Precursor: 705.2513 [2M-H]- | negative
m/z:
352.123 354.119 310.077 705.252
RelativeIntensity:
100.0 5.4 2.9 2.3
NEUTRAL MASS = 353.1297
FORMULA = C17H23NO5S
INSTRUMENT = Bruker timsTOF Pro 2
COLLISION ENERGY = 20 eV
CCS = 260.7
